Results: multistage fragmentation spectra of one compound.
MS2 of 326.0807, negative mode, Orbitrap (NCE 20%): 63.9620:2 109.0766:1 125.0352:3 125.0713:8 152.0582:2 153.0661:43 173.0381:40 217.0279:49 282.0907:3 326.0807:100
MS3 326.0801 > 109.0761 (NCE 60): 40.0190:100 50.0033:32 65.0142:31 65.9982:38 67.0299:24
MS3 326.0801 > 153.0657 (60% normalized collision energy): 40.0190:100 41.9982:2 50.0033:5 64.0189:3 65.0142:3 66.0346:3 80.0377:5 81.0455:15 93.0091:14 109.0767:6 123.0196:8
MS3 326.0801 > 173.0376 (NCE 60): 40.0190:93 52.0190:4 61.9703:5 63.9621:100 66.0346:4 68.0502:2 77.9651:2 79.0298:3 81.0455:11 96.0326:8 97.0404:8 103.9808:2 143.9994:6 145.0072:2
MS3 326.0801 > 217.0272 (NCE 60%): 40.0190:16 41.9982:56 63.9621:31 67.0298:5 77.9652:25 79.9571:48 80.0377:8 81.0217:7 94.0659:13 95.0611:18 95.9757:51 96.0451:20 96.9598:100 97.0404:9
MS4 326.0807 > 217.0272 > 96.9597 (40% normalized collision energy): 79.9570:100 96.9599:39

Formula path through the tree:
C13H16N3O5S- -(C7H7NO5S)-> C6H9N2-
C13H16N3O5S- -(C6H7NO)-> C7H9N2O4S-
- State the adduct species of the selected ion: [M-H]-
- State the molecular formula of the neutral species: C13H17N3O5S
- Deduced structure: CCN1C=C(C(=O)OCc2c(C)noc2C)C(C)=NS1(=O)=O
- Structure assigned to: (3,5-DIMETHYL-4-ISOXAZOLYL)METHYL 2-ETHYL-5-METHYL-2H-1,2,6-THIADIAZINE-4-CARBOXYLATE 1,1-DIOXIDE
